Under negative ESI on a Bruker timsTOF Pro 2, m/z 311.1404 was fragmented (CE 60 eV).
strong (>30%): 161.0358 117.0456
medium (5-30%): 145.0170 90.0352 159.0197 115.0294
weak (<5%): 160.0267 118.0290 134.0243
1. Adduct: [M-H]-
2. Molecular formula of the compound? C18H20N2O3
3. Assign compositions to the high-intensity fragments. 161.0358 C8H5N2O2-; 145.0170 C8H3NO2-; 117.0456 C7H5N2-
4. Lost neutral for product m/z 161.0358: C10H14O
5. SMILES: CC(C)=CC1C(C(=O)Nc2ccc3c(c2)C(=O)NC3=O)C1(C)C
